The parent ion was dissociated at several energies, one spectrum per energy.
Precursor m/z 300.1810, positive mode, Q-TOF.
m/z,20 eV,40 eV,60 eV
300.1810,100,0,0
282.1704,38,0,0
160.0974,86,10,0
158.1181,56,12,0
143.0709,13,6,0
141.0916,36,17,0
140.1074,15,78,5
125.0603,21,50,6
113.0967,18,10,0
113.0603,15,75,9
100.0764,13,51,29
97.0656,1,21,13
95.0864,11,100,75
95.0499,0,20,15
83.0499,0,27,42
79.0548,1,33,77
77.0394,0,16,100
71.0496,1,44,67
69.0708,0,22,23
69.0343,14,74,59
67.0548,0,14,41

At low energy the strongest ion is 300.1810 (C15H26NO5+), but at high energy 77.0394 (C6H5+) outgrows it.
- Adduct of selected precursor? [M+H]+
- Composition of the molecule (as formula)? C15H25NO5
- Propose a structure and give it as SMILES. OC(=O)CC1(NC(=O)C2CCOC2C(C)C)CCOCC1
